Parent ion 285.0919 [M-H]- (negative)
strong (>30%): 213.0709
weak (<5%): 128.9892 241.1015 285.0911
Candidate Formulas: C12H18N2O4S (+1.6 ppm), C13H19O5P (+7.6 ppm), C18H13F3 (+7.8 ppm), C11H21F2O2PS (+8.3 ppm); 42 CHNOPSFCl formulas within 10 ppm
Formula: C12H18N2O4S
Precursor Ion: C12H17N2O4S-
Rdbe: 5
Name: 4-[(cyclopropylmethyl)(methyl)sulfamoyl]-1-ethyl-1H-pyrrole-2-carboxylic acid
Smiles: O=S(=O)(c1cc(C(=O)O)n(CC)c1)N(C)CC1CC1
Instrument: Bruker timsTOF Pro 2
Collision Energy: 20 eV
Ccs: 169.9
